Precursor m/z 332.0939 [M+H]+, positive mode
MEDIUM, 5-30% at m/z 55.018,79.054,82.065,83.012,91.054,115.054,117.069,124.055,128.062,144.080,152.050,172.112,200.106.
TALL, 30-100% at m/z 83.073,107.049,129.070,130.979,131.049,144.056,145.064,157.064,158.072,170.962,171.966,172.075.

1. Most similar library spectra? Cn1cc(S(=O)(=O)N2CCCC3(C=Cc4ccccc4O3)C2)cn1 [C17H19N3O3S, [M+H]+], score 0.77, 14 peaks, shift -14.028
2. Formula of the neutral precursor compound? C17H17NO4S
3. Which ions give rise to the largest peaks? 172.075 C11H10NO+, 131.049 C9H7O+, 107.049 C7H7O+
4. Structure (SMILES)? O=S(=O)(c1ccoc1)N1CCCC2(C=Cc3ccccc3O2)C1
5. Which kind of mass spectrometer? Orbitrap ID-X
6. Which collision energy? 60% (normalized)
